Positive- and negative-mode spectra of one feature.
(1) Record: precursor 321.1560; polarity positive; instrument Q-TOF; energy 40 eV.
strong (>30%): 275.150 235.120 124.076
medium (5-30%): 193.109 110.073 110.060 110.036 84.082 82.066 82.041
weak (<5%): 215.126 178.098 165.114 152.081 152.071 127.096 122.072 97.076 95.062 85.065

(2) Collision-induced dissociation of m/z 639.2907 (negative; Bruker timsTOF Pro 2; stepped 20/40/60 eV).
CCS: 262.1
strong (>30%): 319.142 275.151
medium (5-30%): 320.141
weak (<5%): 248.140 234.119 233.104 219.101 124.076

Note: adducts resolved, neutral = 320.1487 from 321.1560 as [M+H]+, 320.1490 from 639.2907 as [2M-H]-.
Formula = C15H20N4O4
Fragments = from the [M+H]+ precursor, 275.150 C14H19N4O2+, 235.120 C11H15N4O2+, 124.076 C7H10NO+, 84.082 C5H10N+, 82.066 C5H8N+
Smiles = Cc1noc(C)c1C(C)C(=O)Nc1cnn(C(C)(C)C(=O)O)c1
